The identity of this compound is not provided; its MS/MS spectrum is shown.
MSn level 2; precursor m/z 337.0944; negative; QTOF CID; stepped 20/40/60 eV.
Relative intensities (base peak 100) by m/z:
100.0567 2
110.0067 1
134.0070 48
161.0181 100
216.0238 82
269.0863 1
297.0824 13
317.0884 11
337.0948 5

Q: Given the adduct [M-H]-, what is the neutral mass? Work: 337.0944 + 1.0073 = 338.1017 Da.
We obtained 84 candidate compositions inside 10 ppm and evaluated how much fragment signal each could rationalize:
C9H15F5N4O4 +1.0 ppm, 95%
C15H16F2N4OS +1.1 ppm, 100%
C13H18F3N2O3P +2.8 ppm, 100%
Equally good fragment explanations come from C15H16F2N4OS and C13H18F3N2O3P. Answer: C15H16F2N4OS, with +1.1 ppm error and RDBE 9.
Subformula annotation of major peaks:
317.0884 C15H14FN4OS-, loss of hydrogen fluoride (FH)
297.0824 C15H13N4OS-, loss of F2H2
216.0238 C10H6N3OS-, loss of C5H9F2N
161.0181 C8H5N2S-, loss of C7H10F2N2O
Substructure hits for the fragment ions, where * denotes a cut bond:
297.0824 *C(*)C1CCCN1C(=O)NCc1nc(-c2ccncc2)cs1
216.0238 *C(=O)NCc1nc(-c2ccncc2)cs1
161.0181 *c1nc(-c2ccncc2)cs1
Record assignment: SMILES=FC(F)C1CCCN1C(=O)NCc1nc(-c2ccncc2)cs1; formula=C15H16F2N4OS
